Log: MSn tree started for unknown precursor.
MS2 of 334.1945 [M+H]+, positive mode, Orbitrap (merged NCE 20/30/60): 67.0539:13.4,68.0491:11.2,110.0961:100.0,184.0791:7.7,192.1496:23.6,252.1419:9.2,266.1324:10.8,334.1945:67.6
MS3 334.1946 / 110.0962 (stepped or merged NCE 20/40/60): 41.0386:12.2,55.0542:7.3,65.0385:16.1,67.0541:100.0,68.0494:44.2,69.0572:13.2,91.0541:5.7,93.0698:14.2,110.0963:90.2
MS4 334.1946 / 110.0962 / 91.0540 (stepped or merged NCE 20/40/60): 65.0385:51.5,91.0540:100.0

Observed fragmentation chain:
C18H28N3OS+, minus C11H16N2OS gives C7H12N+, minus H5N gives C7H7+
- So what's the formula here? C18H27N3OS
- Propose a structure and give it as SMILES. c1nn(C2CC3CCC(C2)N3C(=O)CSC2CCCC2)cc1C
